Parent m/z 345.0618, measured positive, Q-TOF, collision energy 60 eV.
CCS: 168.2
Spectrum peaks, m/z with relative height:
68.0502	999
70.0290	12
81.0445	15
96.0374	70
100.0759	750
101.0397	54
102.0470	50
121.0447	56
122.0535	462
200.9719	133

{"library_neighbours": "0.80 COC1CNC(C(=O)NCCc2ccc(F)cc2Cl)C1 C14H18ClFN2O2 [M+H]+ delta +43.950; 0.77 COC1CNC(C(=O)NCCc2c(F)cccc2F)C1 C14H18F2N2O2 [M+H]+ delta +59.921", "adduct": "[M+H]+", "neutral_mass": "344.0536", "formula": "C14H18BrFN2O2", "precursor_ion": "C14H19BrFN2O2+", "fragments": "200.9719 C8H7BrF+, 122.0535 C8H7F+, 121.0447 C8H6F+, 100.0759 C5H10NO+, 96.0374 C6H5F+, 68.0502 C4H6N+", "groups": "amide; methoxy; secondary amine; benzene ring; pyrrolidine; aryl fluoride; aryl bromide", "smiles": "COC1CNC(C(=O)NCCc2cc(Br)ccc2F)C1", "name": "(2S,4S)-N-[2-(5-bromo-2-fluorophenyl)ethyl]-4-methoxypyrrolidine-2-carboxamide"}
